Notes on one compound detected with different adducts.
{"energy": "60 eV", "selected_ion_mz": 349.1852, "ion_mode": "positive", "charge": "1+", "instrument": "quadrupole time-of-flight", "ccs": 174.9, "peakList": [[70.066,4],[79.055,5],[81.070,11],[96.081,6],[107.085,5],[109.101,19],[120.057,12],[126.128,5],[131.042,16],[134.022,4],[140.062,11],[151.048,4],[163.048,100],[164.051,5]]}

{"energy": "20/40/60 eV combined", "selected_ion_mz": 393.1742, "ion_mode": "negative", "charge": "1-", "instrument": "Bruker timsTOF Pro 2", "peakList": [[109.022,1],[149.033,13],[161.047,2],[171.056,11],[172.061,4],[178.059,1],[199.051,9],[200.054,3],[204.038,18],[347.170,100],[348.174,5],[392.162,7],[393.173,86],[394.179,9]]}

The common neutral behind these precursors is 348.1779 from 349.1852 as [M+H]+, 348.1760 from 393.1742 as [M+HCOO]-.
Identify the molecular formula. C15H23F3N4O2. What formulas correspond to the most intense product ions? from the [M+H]+ precursor, 163.048 C6H6F3N2+; 140.062 C6H7FN3+; 109.101 C8H13+; 96.081 C6H10N+; 81.070 C6H9+. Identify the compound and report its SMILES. Cn1cc(CNC(=O)NC2CC(C)(C)OC2(C)C)c(C(F)(F)F)n1.
